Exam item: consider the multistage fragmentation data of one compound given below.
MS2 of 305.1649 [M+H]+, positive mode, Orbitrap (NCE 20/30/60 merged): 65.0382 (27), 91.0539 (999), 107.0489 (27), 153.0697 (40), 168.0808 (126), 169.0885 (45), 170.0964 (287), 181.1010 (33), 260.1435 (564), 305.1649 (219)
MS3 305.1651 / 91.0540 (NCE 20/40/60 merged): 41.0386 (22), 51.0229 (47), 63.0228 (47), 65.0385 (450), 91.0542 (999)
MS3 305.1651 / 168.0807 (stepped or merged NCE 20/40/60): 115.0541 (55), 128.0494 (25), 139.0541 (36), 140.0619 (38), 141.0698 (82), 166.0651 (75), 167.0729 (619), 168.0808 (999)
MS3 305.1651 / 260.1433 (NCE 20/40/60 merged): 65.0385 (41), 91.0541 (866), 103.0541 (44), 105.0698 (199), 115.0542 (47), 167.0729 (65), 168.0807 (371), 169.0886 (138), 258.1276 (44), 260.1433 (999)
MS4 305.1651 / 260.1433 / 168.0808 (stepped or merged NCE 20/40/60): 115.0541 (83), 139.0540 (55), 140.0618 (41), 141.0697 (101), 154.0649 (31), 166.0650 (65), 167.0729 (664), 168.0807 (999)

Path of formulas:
C20H21N2O+, minus C13H14N2O gives C7H7+
C20H21N2O+, minus C8H11NO gives C12H10N+
C20H21N2O+, minus CH3NO gives C19H18N+, minus C7H8 gives C12H10N+
So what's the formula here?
C20H20N2O
Enter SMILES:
O=C(NCc1ccccc1)C(Cc1ccccc1)n1cccc1
